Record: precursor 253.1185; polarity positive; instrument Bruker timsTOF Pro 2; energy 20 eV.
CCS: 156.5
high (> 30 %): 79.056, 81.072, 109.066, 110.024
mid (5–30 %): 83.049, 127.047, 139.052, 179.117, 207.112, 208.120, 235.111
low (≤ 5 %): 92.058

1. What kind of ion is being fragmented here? [M+H]+
2. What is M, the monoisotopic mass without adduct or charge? 252.1110
3. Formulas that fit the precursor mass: C12H16N2O4 (+0.9 ppm), C10H18F2N2OS (+1.7 ppm), C9H17FN2O5 (-3.7 ppm), C11H19F2O2P (+8.5 ppm); 15 CHNOPSFCl formulas within 10 ppm
4. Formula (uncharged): C12H16N2O4
5. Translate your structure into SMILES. Cc1ncoc1C(=O)NCC(CC1CC1)C(=O)O
